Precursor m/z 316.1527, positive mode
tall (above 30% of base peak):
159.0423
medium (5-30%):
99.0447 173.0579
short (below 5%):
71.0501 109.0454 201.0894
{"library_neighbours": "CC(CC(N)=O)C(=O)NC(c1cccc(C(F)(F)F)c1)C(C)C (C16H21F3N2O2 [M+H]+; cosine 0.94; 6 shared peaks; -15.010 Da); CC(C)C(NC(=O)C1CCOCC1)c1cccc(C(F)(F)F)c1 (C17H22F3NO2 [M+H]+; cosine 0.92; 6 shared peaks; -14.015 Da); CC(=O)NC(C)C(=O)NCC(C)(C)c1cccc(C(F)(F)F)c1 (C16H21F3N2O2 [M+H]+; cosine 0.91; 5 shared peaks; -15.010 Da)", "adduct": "[M+H]+", "formula": "C16H20F3NO2", "precursor_ion": "C16H21F3NO2+", "fragments": "201.0894 C11H12F3+; 173.0579 C9H8F3+; 99.0447 C5H7O2+; 71.0501 C4H7O+", "groups": "amide, benzene ring, trifluoromethyl", "smiles": "c1(C(C)(C)CNC(=O)C2CCOC2)ccc(C(F)(F)F)cc1", "instrument": "Bruker timsTOF Pro 2", "collision_energy": "40 eV", "ccs": "169.9"}
